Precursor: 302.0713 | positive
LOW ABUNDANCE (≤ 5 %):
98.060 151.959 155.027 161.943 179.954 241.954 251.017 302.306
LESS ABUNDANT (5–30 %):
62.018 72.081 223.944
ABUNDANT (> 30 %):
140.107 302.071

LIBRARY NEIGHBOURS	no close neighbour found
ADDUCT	[M+H]+
NEUTRAL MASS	301.0636
CANDIDATE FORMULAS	C14H17Cl2NO2 (+1.3 ppm), C13H11N5O2S (+2.3 ppm), C18H8FN3O (-3.7 ppm); 25 CHNOPSFCl formulas within 5 ppm
FORMULA	C14H17Cl2NO2
SMILES	O=C(CCCOc1ccc(Cl)cc1Cl)N1CCCC1
INSTRUMENT	Orbitrap ID-X
COLLISION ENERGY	NCE 20
